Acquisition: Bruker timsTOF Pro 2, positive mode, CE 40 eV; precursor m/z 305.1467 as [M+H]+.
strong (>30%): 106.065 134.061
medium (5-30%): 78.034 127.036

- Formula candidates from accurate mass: C17H18F2N2O (+2.3 ppm), C14H25ClN2OS (+6.0 ppm), C10H21N6O3P (-6.1 ppm); 29 CHNOPSFCl formulas within 10 ppm
- Which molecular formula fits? C17H18F2N2O
- Proposed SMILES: Fc1cc(C(C)CNC(=O)CCc2ccccn2)ccc1F
